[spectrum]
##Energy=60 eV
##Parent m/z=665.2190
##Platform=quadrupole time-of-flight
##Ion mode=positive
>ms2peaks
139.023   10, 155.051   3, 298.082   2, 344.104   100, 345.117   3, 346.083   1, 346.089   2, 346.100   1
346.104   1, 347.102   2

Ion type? [2M+Na]+. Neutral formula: C15H19N3O3S. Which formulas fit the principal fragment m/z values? 344.104 C15H19N3NaO3S+.
